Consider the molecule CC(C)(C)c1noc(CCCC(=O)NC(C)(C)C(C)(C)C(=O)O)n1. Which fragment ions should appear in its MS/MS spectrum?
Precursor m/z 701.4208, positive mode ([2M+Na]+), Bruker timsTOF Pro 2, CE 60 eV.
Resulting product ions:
- Minor, 0-5%: 274.153 [C13H21N3NaO2+]
- Moderate, 5-30%: 150.090 [C7H13NNaO+], 178.059 [C6H9N3NaO2+], 179.043, 306.143 [C13H21N3NaO4+]
- Major, 30-100%: 234.122 [C10H17N3NaO2+], 235.105, 362.205 [C17H29N3NaO4+]
CCS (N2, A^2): 258.0
